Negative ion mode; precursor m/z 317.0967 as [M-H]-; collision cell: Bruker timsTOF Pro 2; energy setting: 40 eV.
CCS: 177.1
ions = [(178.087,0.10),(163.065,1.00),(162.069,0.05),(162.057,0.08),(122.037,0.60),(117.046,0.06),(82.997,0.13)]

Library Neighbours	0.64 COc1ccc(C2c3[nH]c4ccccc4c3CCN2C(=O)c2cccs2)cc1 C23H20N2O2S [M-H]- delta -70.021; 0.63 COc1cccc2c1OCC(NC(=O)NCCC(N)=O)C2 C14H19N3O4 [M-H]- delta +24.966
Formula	C16H18N2O3S
Fragments	178.087 C10H12NO2-, 163.065 C9H9NO2-, 162.069 C10H10O2-, 162.057 C9H8NO2-, 122.037 C7H6O2-, 82.997 C4H3S-
Rdbe	9
Groups	methoxy; urea; benzene ring; thiophene
Smiles	COc1cccc2c1OCC(NC(=O)NCc1cccs1)C2
Name	1-(8-methoxy-3,4-dihydro-2H-1-benzopyran-3-yl)-3-[(thiophen-2-yl)methyl]urea
